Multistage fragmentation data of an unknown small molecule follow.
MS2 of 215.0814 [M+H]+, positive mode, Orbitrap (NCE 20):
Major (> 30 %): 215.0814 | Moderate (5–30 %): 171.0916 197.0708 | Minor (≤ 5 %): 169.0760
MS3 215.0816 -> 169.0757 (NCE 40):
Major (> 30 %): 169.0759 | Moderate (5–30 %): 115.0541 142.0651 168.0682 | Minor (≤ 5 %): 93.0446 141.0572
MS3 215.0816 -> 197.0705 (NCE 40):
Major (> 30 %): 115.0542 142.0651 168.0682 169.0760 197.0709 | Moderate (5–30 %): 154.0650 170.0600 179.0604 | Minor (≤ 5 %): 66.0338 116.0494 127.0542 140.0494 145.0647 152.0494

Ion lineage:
C12H11N2O2+ -(CH2O2)-> C11H9N2+
C12H11N2O2+ -(H2O)-> C12H9N2O+
Q: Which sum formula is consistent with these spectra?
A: C12H10N2O2
Q: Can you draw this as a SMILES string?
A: Nc1c(C(=O)O)ccnc1-c1ccccc1
